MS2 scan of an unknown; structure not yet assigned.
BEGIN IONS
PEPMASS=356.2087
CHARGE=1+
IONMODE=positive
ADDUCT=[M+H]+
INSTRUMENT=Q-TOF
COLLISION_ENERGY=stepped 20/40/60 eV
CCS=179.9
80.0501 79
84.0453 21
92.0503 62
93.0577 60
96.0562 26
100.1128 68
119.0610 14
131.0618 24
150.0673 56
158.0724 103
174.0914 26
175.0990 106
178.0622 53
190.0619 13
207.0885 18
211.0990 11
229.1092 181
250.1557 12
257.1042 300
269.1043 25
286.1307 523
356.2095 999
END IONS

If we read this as [M+H]+, the neutral should be 356.2087 - 1.0073 = 355.2014 Da.
Entry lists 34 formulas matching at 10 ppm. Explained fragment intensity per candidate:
C19H25N5O2 +1.7 ppm, 100%
C17H30N3O3P -3.0 ppm, 93%
C18H29NO6 +5.5 ppm, 90%
C17H24F3N5 +8.6 ppm, 99%
C19H30FNO2S +9.3 ppm, 93%
Formula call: C19H25N5O2 | +1.7 ppm | RDBE 10
MS2 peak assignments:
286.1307 C14H16N5O2+, loss of C5H10
257.1042 C13H13N4O2+, loss of C6H13N
229.1092 C12H13N4O+, loss of C7H13NO
175.0990 C9H11N4+, loss of C10H15NO2
158.0724 C9H8N3+, loss of C10H18N2O2
100.1128 C6H14N+, loss of C13H12N4O2
80.0501 C5H6N+, loss of C14H20N4O2
Our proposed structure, CCC(CC)N1CC(C(=O)Nc2cnn(Cc3ccncc3)c2)CC1=O, matches the formula C19H25N5O2.
